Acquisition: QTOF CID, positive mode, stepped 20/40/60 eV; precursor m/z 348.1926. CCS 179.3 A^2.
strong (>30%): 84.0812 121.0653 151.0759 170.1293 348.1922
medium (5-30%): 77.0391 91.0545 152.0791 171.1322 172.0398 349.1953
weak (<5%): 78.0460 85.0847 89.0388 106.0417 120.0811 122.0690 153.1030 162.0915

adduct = [M+H]+
formula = C18H25N3O4
smiles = COc1ccc(CC(=O)N2CCCC(N3CCNC3=O)C2)c(OC)c1
